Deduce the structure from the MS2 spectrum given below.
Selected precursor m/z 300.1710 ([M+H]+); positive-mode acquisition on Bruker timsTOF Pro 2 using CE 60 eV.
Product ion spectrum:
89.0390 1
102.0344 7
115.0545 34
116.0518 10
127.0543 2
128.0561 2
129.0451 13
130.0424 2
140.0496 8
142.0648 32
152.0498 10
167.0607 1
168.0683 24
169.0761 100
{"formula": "C17H21N3O2", "smiles": "COC1CC(C(=O)N2CCCC2)N(c2ccc(C#N)cc2)C1"}
